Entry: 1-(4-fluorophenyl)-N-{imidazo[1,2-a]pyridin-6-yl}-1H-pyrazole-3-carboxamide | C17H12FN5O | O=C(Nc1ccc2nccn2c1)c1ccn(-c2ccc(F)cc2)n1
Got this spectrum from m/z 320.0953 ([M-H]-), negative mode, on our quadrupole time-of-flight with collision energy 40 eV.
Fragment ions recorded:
	161.052 (999)
	110.042 (568)
	134.041 (158)
CCS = 180.5
